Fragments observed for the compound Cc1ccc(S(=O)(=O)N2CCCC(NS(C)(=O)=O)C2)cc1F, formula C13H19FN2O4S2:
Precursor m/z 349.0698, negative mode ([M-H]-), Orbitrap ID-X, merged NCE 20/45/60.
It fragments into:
moz <- c(349.069, 173.007, 93.997, 109.046, 188.018, 124.057, 78.986, 78.973, 63.962, 89.040, 271.091)
intensity <- c(100, 38, 35, 33, 15, 7, 6, 5, 5, 2, 2)
ion <- c("C13H18FN2O4S2-", NA, "CH4NO2S-", "C7H6F-", "C7H7FNO2S-", NA, "CH3O2S-", "HNO2S-", "O2S-", "C7H5-", "C12H16FN2O2S-")
